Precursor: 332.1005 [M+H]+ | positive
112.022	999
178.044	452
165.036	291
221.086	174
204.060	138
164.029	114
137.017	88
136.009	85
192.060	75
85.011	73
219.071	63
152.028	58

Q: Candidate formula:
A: C15H17N5S2
Q: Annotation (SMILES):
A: C1CN(Cc2scnc2C)CCN1c1ncnc2sccc12
Q: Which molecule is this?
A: 1-[(4-methyl-1,3-thiazol-5-yl)methyl]-4-{thieno[2,3-d]pyrimidin-4-yl}piperazine
Q: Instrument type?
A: Bruker timsTOF Pro 2
Q: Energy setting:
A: 40 eV
Q: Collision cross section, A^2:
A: 182.0
